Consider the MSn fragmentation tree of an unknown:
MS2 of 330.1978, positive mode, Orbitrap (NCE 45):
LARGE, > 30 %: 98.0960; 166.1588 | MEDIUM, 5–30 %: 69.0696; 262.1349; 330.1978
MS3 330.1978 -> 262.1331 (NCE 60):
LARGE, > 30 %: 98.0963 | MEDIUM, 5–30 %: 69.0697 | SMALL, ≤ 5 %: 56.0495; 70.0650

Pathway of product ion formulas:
C19H25FN3O+ -(C2H9FO)-> C17H16N3+
Question: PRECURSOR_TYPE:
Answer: [M+H]+
Question: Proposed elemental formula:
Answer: C19H24FN3O
Question: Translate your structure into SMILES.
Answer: C1CC(Cn2cnc3cc(F)ccc3c2=O)CCN1C1CCCC1
